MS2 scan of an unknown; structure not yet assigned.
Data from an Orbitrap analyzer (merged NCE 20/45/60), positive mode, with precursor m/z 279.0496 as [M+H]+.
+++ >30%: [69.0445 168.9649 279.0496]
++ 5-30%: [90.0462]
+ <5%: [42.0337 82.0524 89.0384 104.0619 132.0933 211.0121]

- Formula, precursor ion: C13H16BrN2+
- Molecular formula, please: C13H15BrN2
- Annotated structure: Brc1ccc(CCCCn2ccnc2)cc1
- Name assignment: Heme Oxygenase-1-IN-1
